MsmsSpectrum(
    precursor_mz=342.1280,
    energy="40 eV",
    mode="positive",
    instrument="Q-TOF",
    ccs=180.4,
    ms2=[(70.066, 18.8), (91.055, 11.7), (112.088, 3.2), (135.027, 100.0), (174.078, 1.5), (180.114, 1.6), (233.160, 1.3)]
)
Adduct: [M+H]+
Candidate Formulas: C9H20ClN7O5 (-2.1 ppm), C18H19N3O2S (+2.7 ppm), C19H20NO3P (+7.7 ppm), C15H21Cl2N5 (+9.7 ppm); 67 CHNOPSFCl formulas within 10 ppm
Formula: C18H19N3O2S
Diagnostic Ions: 91.055 = benzyl/tropylium; 70.066 = pyrrolinium (proline/pyrrolidine immonium)
Smiles: O=C(C1Cc2ccccc2S1)N1CCCC1c1noc(C2CC2)n1
